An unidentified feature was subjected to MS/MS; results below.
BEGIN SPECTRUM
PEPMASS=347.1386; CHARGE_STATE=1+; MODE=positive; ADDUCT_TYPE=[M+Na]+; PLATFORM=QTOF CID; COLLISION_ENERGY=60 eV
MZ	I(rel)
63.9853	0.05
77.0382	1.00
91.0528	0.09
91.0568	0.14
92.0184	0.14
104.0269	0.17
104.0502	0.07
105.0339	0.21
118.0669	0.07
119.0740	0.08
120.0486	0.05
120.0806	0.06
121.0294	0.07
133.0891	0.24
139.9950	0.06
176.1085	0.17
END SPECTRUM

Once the [M+Na]+ adduct is accounted for, M = 347.1386 - 22.9892 = 324.1494 Da.
Only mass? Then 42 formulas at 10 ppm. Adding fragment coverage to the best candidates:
C16H21FN2O4 +2.6 ppm, 91%
C12H20N8OS +4.0 ppm, 98%
C16H24N2O3S -4.3 ppm, 100%
C14H18F2N6O -5.0 ppm, 96%
Fragments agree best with C16H24N2O3S, which has 6 rings plus double bonds and a -4.3 ppm error.
Interpreting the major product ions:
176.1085 C11H14NO+, loss of C5H10NNaO2S
133.0891 C9H11N+, loss of C7H13NNaO3S
120.0806 C8H10N+, loss of C8H14NNaO3S
120.0486 C4H10NOS+, loss of C12H14NNaO2
119.0740 C8H9N+, loss of C8H15NNaO3S
104.0502 C7H6N+, loss of C9H18NNaO3S
92.0184 C2H6NOS+, loss of C14H18NNaO2
91.0568 C4H11S+, loss of C12H13N2NaO3
77.0382 C6H5+, loss of C10H19N2NaO3S; phenyl
Assign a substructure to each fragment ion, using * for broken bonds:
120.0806 *Cc1ccc(CN)cc1
119.0740 *Cc1ccc(CN)cc1
104.0502 *c1ccc(CN)cc1
77.0382 *c1ccc(*)cc1
The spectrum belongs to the C16H24N2O3S compound CCC1CN(C(=O)Cc2ccc(CN)cc2)CC(C)S1(=O)=O.
Closely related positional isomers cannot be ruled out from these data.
